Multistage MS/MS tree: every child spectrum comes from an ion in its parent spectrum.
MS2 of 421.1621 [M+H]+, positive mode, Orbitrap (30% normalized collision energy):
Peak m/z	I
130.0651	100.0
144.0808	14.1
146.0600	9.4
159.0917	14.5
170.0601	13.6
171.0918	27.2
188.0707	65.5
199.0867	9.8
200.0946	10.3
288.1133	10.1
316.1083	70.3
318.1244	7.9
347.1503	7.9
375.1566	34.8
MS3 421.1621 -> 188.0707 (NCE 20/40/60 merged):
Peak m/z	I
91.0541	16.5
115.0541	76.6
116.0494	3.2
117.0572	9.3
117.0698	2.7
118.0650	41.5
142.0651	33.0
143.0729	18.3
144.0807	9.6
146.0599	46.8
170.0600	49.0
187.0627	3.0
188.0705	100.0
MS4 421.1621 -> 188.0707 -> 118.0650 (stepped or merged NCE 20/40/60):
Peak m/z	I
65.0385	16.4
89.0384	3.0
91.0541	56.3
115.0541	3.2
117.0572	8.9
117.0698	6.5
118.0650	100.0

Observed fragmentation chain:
C21H21N6O4+ -(C10H11N5O2)-> C11H10NO2+ -(C3H2O2)-> C8H8N+
Q: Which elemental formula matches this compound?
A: C21H20N6O4
Q: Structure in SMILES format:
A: Cn1nnc(-c2ccc(OCC(=O)NC(Cc3c[nH]c4ccccc34)C(=O)O)cc2)n1
